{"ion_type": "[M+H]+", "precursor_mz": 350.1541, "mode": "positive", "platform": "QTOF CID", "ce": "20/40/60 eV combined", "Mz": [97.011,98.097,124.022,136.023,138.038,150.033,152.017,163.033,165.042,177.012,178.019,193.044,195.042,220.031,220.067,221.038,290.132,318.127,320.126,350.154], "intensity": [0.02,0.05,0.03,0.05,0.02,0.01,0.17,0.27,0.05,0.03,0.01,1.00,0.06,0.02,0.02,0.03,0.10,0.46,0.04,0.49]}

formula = C17H23N3O3S
name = 1-[4-methoxy-2-(methoxymethyl)-5-methylthieno[2,3-d]pyrimidine-6-carbonyl]azepane
smiles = COCc1nc(OC)c2c(C)c(C(=O)N3CCCCCC3)sc2n1
